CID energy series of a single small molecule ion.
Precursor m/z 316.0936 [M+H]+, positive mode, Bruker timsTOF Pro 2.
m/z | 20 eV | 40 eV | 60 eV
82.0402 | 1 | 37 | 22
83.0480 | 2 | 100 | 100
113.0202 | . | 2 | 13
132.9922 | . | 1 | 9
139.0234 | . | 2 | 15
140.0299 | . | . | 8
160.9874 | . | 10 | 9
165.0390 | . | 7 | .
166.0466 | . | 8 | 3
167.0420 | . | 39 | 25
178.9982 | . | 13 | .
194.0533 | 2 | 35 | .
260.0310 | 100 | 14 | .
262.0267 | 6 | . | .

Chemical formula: C13H15F2N3O2S. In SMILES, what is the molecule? CCC(C)n1nccc1NS(=O)(=O)c1cccc(F)c1F. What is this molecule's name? N-[1-(butan-2-yl)-1H-pyrazol-5-yl]-2,3-difluorobenzene-1-sulfonamide.
